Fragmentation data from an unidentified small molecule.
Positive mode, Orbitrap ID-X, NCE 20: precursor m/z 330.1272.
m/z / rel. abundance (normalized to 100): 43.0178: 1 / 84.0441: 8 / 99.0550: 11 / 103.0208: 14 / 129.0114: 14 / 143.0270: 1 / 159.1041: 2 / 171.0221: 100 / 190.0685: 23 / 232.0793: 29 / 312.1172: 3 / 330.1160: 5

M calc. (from [M+H]+): 330.1272 - 1.0073 = 329.1199 Da
Even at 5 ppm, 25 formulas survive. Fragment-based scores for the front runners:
C8H21FN7O2PS 0.0 ppm, 100%
C17H19N3O2S +0.4 ppm, 100%
C14H20FN3O3S -3.1 ppm, 100%
Tie-break: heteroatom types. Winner C17H19N3O2S (+0.4 ppm, RDBE 10); runner-up C14H20FN3O3S needs more element kinds.
With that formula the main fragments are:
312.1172 C17H18N3OS+, loss of water (H2O)
232.0793 C13H14NOS+, loss of C4H6N2O
190.0685 C11H12NS+, loss of C6H8N2O2
171.0221 C6H7N2O2S+, loss of C11H13N
129.0114 C4H5N2OS+, loss of C13H15NO
99.0550 C4H7N2O+, loss of C13H13NOS
84.0441 C4H6NO+, loss of C13H14N2OS
Formula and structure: C17H19N3O2S; c1(NC(=O)CSc2cn(CCC)c3ccccc23)cc(C)on1
